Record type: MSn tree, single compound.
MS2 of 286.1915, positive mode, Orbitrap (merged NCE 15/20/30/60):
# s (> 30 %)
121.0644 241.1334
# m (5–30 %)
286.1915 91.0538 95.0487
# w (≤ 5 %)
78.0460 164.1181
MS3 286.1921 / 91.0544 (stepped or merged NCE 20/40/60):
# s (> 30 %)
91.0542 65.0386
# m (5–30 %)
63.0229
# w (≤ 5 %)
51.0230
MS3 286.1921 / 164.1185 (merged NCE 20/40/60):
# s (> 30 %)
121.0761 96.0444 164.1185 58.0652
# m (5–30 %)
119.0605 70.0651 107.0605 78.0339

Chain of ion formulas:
C17H24N3O+, minus C10H17N3O gives C7H7+
C17H24N3O+, minus C8H10O gives C9H14N3+
1. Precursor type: [M+H]+
2. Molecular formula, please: C17H23N3O
3. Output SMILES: COc1ccc(CN(CCN(C)C)c2ccccn2)cc1
4. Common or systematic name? Mepyramine
